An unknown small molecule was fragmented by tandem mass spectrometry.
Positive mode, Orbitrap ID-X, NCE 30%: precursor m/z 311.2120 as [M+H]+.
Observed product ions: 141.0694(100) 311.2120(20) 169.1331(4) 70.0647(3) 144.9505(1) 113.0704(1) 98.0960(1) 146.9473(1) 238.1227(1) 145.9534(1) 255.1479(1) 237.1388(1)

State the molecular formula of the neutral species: C20H26N2O. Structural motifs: amide, tertiary amine, benzene ring, pyrrolidine. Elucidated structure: CC(C)(C)NC(=O)C1CCN(Cc2cccc3ccccc23)C1.
